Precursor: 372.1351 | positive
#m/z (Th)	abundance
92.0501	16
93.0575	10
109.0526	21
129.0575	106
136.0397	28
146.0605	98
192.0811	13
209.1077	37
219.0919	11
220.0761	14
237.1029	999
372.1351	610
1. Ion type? [M+H]+
2. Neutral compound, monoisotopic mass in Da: 371.1270
3. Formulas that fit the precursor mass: C22H17N3O3 (+2.2 ppm), C12H15F6N7 (-4.0 ppm), C13H25NO9S (+7.6 ppm), C12H18ClF4N7 (+8.1 ppm); 97 CHNOPSFCl formulas within 10 ppm
4. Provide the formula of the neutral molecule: C22H17N3O3
5. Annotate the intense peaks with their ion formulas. 237.1029 C15H13N2O+, 209.1077 C14H13N2+, 146.0605 C9H8NO+, 129.0575 C9H7N+
6. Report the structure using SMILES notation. Cc1ccc(C(=O)Nc2ccc(Oc3ccnc4ccccc34)cc2)c(=O)[nH]1
7. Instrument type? Bruker timsTOF Pro 2
8. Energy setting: 20/40/60 eV combined
9. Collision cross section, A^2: 199.1
